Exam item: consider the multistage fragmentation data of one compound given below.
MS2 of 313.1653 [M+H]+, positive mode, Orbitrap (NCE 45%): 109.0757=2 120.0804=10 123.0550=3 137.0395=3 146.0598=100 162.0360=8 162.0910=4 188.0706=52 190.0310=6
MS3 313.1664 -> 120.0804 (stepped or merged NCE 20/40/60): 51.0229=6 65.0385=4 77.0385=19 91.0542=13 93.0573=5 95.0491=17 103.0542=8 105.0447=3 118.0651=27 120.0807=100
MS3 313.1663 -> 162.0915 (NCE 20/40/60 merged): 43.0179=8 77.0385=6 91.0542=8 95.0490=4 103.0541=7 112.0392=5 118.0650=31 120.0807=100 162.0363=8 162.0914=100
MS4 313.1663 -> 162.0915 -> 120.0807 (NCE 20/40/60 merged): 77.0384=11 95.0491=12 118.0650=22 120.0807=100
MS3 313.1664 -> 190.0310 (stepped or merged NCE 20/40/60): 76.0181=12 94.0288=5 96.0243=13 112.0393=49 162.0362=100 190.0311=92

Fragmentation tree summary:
C17H21N4O2+ -(C9H11N3O2)-> C8H10N+
C17H21N4O2+ -(C7H9N3O)-> C10H12NO+ -(C2H2O)-> C8H10N+
1. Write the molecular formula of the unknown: C17H20N4O2
2. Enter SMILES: CCc1nn(C)cc1NC(=O)c1ccc2c(c1)CCN2C(C)=O
